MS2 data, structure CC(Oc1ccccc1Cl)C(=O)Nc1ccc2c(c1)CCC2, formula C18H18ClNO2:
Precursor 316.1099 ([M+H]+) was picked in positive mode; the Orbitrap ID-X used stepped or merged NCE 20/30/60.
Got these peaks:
pic 316.110 / 39.1 | pic 189.115 / 30.6 | pic 188.107 / 100.0 | pic 160.112 / 67.4 | pic 160.076 / 20.4 | pic 155.026 / 31.8 | pic 145.101 / 26.7 | pic 143.085 / 14.2 | pic 134.096 / 30.1 | pic 133.088 / 23.4 | pic 132.081 / 35.2 | pic 117.070 / 12.7
